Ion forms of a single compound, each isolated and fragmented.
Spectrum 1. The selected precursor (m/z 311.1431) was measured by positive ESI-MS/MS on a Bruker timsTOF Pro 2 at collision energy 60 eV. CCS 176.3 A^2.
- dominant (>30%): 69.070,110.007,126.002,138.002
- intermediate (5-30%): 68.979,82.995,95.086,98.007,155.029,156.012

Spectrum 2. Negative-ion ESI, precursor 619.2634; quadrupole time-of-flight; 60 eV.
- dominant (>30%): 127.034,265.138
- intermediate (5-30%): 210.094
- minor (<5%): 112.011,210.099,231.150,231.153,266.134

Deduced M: 310.1358 from 311.1431 as [M+H]+; 310.1353 from 619.2634 as [2M-H]-.
Empirical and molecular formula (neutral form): C15H22N2O3S. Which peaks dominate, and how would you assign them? from the [2M-H]- precursor, 265.138 C14H21N2OS-; 127.034 C5H7N2S-. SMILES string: Cc1sc(CNC(=O)CC2CCCC(C)C2)nc1C(=O)O.
